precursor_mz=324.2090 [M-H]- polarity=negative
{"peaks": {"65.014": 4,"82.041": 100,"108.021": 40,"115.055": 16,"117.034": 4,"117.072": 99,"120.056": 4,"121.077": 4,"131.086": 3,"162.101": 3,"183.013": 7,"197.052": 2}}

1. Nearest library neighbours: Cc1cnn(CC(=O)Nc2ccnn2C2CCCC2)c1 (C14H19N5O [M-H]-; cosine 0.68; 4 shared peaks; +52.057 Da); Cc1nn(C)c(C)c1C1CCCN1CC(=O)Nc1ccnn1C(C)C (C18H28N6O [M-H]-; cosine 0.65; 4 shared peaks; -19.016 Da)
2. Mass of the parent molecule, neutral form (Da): 325.2154
3. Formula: C20H27N3O
4. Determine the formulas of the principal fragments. 117.072 C9H9-; 108.021 C4H2N3O-; 82.041 C3H4N3-
5. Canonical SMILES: CC(C)C(C(=O)Nc1ccn(C2CCCCC2)n1)c1ccccc1
6. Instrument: Bruker timsTOF Pro 2
7. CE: 60 eV
8. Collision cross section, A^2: 184.6
